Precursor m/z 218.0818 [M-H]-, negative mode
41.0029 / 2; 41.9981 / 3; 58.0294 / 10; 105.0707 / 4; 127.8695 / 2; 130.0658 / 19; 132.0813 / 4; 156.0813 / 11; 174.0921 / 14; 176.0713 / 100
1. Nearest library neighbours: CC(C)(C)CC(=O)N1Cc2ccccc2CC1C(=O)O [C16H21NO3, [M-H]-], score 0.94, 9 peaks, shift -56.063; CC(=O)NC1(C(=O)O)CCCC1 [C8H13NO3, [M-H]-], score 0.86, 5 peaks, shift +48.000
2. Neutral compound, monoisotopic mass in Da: 219.0895
3. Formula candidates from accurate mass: C10H15F2NS (-1.1 ppm), C7H14ClN5O (+1.8 ppm), C12H13NO3 (-2.1 ppm), C6H14N5O2P (+2.6 ppm); 5 CHNOPSFCl formulas within 5 ppm
4. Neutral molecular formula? C12H13NO3
5. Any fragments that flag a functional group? 41.9981 = cyanate
6. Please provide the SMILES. CC(=O)N1Cc2ccccc2CC1C(=O)O
7. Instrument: Orbitrap ID-X
8. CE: NCE 30
